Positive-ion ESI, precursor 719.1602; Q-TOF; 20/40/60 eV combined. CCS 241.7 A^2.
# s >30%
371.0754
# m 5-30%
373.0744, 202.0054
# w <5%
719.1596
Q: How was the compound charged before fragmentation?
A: [2M+Na]+
Q: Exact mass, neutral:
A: 348.0856
Q: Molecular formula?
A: C16H14F2N4OS
